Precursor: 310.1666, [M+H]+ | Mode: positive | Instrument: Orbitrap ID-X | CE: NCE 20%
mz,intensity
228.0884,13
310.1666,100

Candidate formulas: C17H19N5O (+1.2 ppm), C9H23N7O3S (+3.3 ppm), C15H24N3O2P (-4.2 ppm); 10 CHNOPSFCl formulas within 5 ppm
Which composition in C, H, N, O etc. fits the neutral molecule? C17H19N5O
Fragment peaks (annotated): 228.0884 C11H10N5O+
In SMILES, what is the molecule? c1ccc(Oc2nc(NC3CCCCC3)c3[nH]cnc3n2)cc1
